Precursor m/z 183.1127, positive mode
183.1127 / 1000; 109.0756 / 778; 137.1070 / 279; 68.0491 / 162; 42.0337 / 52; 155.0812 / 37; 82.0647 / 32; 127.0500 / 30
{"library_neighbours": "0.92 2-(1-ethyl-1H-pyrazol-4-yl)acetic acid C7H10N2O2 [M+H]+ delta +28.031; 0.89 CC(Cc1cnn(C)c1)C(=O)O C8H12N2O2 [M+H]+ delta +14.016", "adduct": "[M+H]+", "formula": "C9H14N2O2", "fragments": "155.0812 C7H11N2O2+, 137.1070 C8H13N2+, 109.0756 C6H9N2+", "neutral_losses": "C2H4 (ethylene) to 155.0812; CH2O2 (formic acid (or H2O + CO)) to 137.1070", "smiles": "CCn1nc(C)c(CC(=O)O)c1C", "instrument": "Orbitrap ID-X", "collision_energy": "NCE 20/45/60 merged"}
